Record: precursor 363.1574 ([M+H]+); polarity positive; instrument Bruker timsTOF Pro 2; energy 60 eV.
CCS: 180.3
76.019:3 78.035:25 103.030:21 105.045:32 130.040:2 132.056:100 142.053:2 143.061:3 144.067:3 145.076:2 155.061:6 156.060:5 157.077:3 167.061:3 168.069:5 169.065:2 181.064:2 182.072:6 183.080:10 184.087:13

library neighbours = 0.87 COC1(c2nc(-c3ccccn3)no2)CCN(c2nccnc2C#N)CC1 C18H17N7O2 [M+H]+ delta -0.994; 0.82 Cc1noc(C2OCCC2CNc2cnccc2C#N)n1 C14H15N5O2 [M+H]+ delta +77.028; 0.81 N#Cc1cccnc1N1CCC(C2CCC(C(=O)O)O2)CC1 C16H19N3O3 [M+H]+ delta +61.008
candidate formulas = C15H29ClF2O3S (+2.0 ppm), C19H18N6O2 (+2.8 ppm), C16H22ClF3N4 (+4.5 ppm); 88 CHNOPSFCl formulas within 10 ppm
formula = C19H18N6O2
fragments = 132.056 C7H6N3+, 105.045 C6H5N2+, 78.035 C5H4N+
rdbe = 14
smiles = COC1(c2nc(-c3ccccn3)no2)CCN(c2ncccc2C#N)CC1
name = 2-{4-methoxy-4-[3-(pyridin-2-yl)-1,2,4-oxadiazol-5-yl]piperidin-1-yl}pyridine-3-carbonitrile
